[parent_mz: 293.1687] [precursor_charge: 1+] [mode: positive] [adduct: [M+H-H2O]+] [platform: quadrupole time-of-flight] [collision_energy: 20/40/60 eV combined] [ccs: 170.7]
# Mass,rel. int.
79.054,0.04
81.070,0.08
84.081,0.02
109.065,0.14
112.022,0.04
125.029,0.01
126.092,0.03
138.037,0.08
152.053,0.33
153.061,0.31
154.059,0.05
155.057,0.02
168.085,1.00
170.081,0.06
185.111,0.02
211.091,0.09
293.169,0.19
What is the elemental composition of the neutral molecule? C16H26N2O2S
Structural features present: amide, alcohol, thiazole
Structure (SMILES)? CC(O)(CC(=O)NC(C)c1nc(C(C)(C)C)cs1)C1CC1
